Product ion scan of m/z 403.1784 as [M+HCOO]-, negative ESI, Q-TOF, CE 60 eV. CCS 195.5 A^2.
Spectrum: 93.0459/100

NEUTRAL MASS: 358.1805
FORMULA: C19H23FN4O2
GROUPS: alcohol, aniline nitrogen, urea, benzene ring, pyridine, piperidine, aryl fluoride
SMILES: CC(NC(=O)Nc1cccnc1)c1cc(F)ccc1N1CCC(O)CC1
NAME: 1-{1-[5-fluoro-2-(4-hydroxypiperidin-1-yl)phenyl]ethyl}-3-(pyridin-3-yl)urea
